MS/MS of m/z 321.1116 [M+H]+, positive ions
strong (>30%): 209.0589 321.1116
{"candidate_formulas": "C8H16F4N6OS (+0.3 ppm), C15H17ClN4O2 (+1.0 ppm), C14H25O2PS2 (+3.0 ppm), C9H21FN2O7S (-3.2 ppm), C11H15F3N6S (+3.8 ppm); 33 CHNOPSFCl formulas within 5 ppm", "formula": "C15H17ClN4O2", "fragments": "209.0589 C9H10ClN4+", "rdbe": "9", "smiles": "Cn1nc(-c2ccccc2Cl)nc1NC(=O)C1CCOCC1", "instrument": "Orbitrap ID-X", "collision_energy": "20% (normalized)"}
